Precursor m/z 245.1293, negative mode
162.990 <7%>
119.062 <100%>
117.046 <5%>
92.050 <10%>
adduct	[M-H]-
candidate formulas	C14H18N2O2 (-1.0 ppm), C7H18N8S (-3.8 ppm), C9H18F4N2O (+4.3 ppm), C7H15FN8O (+5.2 ppm); 10 CHNOPSFCl formulas within 10 ppm
formula	C14H18N2O2
fragments	119.062 C7H7N2-, 117.046 C7H5N2-, 92.050 C6H6N-
rdbe	7
smiles	CC1(C)CC1C(=O)Nc1cnc2c(c1)COCC2
instrument	Bruker timsTOF Pro 2
collision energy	60 eV
ccs	164.6
